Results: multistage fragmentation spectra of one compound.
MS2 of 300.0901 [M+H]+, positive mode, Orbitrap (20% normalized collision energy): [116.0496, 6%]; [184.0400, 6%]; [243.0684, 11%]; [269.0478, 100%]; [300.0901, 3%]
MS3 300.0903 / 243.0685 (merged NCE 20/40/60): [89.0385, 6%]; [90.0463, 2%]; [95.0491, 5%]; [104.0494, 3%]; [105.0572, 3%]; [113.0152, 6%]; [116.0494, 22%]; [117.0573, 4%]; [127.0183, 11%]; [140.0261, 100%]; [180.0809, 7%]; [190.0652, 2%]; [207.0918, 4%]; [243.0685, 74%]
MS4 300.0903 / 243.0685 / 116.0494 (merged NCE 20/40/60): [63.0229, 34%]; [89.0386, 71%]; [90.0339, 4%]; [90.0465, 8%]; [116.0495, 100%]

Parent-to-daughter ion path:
C16H15ClN3O+, minus C2H3NO gives C14H12ClN2+, minus C6H6ClN gives C8H6N+
What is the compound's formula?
C16H14ClN3O
Structure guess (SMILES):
CNC(=O)c1cc(Cl)ccc1NCc1ccc(C#N)cc1
